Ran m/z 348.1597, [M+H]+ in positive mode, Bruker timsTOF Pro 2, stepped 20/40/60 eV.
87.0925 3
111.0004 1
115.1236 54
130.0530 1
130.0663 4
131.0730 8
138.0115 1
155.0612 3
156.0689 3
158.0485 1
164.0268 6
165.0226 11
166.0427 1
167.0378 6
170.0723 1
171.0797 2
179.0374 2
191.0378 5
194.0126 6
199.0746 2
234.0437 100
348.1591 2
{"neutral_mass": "347.1513", "formula": "C17H22ClN5O", "precursor_ion": "C17H23ClN5O+", "smiles": "Cc1cc(NC(=O)N2CCCN(C)CC2)nn1-c1ccc(Cl)cc1"}
